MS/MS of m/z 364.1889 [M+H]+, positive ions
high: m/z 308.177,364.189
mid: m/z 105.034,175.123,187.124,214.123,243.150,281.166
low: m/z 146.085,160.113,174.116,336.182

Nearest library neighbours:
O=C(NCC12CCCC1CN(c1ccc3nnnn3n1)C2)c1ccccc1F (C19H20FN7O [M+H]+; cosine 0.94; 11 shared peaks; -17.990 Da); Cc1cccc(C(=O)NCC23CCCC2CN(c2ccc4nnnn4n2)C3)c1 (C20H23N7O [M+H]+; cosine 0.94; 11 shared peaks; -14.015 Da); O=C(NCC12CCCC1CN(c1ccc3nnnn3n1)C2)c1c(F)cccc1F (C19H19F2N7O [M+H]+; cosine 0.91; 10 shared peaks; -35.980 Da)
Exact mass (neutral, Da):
363.1808
Composition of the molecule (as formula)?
C19H21N7O
Q: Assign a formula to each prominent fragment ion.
243.150 C15H19N2O+; 187.124 C12H15N2+; 105.034 C7H5O+
Substructures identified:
amide; benzene ring; pyrrolidine
What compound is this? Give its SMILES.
c1ccc(C(=O)NCC23CCCC2CN(c2ccc4nnnn4n2)C3)cc1
Instrument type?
Bruker timsTOF Pro 2
CE:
20 eV
Collision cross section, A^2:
183.4
